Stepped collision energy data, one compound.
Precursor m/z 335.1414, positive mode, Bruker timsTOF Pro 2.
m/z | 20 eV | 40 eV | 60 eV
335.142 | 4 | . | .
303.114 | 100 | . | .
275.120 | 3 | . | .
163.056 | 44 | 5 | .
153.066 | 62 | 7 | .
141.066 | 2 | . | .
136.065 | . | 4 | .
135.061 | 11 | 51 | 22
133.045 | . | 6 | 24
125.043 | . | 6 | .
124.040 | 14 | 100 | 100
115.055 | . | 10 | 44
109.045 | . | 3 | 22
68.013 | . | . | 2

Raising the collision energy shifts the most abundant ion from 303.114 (C16H16FN2O3+) to 124.040 (C6H6NO2+).
{"adduct": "[M+H]+", "formula": "C17H19FN2O4", "smiles": "CCc1ocnc1C(=O)NCC(Cc1ccccc1F)C(=O)OC", "name": "methyl 3-[(5-ethyl-1,3-oxazol-4-yl)formamido]-2-[(2-fluorophenyl)methyl]propanoate"}
